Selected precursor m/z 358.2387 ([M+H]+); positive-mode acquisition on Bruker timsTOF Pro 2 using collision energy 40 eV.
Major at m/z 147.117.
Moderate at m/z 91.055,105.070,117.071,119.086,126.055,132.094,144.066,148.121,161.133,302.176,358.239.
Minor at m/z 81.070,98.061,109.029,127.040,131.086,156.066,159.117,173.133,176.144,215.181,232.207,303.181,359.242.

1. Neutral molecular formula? C22H31NO3
2. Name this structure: 4-(2-{2-[(4-tert-butylphenyl)methyl]-2-methylpyrrolidin-1-yl}-2-oxoethyl)oxolan-2-one
3. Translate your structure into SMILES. CC(C)(C)c1ccc(CC2(C)CCCN2C(=O)CC2COC(=O)C2)cc1
